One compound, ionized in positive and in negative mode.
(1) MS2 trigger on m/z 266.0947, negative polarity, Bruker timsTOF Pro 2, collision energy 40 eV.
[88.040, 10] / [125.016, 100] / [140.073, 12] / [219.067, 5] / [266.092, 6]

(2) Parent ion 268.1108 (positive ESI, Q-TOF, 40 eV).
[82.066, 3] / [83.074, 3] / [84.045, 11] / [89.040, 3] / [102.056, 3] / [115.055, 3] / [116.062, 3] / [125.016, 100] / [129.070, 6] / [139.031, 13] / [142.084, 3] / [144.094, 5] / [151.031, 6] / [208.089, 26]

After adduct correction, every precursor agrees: 267.1020 from 266.0947 as [M-H]-; 267.1035 from 268.1108 as [M+H]+.
Question: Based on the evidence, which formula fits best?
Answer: C14H18ClNO2
Question: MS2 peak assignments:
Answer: from the [M+H]+ precursor, 208.089 C12H15ClN+, 139.031 C8H8Cl+, 129.070 C10H9+, 125.016 C7H6Cl+, 84.045 C4H6NO+
Question: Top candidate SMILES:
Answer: O=C(O)CCN1CCCC1Cc1ccccc1Cl
